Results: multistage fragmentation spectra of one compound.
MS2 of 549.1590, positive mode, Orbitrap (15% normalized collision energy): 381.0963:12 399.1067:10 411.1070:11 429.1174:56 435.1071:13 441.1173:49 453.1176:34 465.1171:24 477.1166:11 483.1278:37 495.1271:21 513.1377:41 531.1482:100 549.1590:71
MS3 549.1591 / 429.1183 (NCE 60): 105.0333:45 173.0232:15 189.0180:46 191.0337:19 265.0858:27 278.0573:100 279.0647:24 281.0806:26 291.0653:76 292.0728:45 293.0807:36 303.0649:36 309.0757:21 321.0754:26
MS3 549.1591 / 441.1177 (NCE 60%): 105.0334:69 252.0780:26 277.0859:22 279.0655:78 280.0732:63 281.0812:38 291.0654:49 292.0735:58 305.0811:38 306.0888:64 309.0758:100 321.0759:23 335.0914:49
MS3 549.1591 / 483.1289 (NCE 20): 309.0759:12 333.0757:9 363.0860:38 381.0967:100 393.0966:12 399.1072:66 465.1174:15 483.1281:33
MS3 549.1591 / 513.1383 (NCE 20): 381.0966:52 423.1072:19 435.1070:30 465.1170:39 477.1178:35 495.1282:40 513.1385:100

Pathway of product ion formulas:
C26H29O13+, minus C4H8O4 gives C22H21O9+
C26H29O13+, minus C3H8O4 gives C23H21O9+
C26H29O13+, minus CH6O3 gives C25H23O10+
C26H29O13+, minus H4O2 gives C26H25O11+
{"adduct": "[M+H]+", "formula": "C26H28O13", "np_class": "Shikimates and Phenylpropanoids / Flavonoids", "smiles": "O=c1cc(-c2ccccc2)oc2c(C3OCC(O)C(O)C3O)c(O)c(C3OC(CO)C(O)C(O)C3O)c(O)c12", "name": "Chrysin 6-C-glucoside 8-C-arabinoside"}
